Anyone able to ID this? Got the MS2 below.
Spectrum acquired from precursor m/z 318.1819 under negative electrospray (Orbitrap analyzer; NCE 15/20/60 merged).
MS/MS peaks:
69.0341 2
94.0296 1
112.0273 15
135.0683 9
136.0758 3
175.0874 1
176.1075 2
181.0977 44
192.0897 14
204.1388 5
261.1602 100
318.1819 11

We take [M-H]-, so the intact neutral weighs 318.1819 + 1.0073 = 319.1892 Da.
Mass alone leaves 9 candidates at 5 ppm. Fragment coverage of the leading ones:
C17H25N3O3 -1.3 ppm, 100%
C12H26ClN7O +1.4 ppm, 91%
C11H26N7O2P +1.9 ppm, 99%
C10H22FN9O2 +3.5 ppm, 99%
Top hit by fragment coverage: C17H25N3O3 [-1.3 ppm, RDBE 7]
Proposed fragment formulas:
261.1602 C15H21N2O2-, loss of C2H3NO
192.0897 C10H12N2O2-, loss of C7H12NO
181.0977 C9H13N2O2-, loss of C8H11NO
135.0683 C8H9NO-, loss of C9H15N2O2
112.0273 C4H4N2O2-, loss of C13H20NO
Suggested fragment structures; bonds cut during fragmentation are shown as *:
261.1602 *CN(CC1CCC1)C(=O)c1cc(CC)c(=O)n(C)c1
181.0977 *C(=O)N(CC(=O)NC)CC1CCC1
135.0683 *c1cc(CC)c(=O)n(C)c1
112.0273 *C(=O)N(*)CC(=O)NC
The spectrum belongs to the C17H25N3O3 compound CCc1cc(C(=O)N(CC(=O)NC)CC2CCC2)cn(C)c1=O.
